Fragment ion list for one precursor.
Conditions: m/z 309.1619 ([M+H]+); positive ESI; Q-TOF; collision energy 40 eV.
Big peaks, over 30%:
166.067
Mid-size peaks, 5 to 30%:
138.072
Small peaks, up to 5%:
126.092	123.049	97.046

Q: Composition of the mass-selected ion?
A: C16H22FN2O3+
Q: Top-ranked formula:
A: C16H21FN2O3
Q: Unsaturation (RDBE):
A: 7
Q: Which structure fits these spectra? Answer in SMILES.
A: CCN1CC(COC(=O)c2ccc(N(C)C)cc2F)CC1=O
